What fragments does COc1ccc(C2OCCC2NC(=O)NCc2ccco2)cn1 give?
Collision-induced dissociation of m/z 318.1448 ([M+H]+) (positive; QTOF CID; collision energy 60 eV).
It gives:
high (over 30%): 81.0345, 108.0455, 117.0579, 122.0243, 122.0608, 123.0321, 133.0529, 138.0555, 140.0713, 147.0560, 177.0664, 221.0928. mid (5 to 30%): 116.0504, 124.0761, 128.0502, 149.0722.
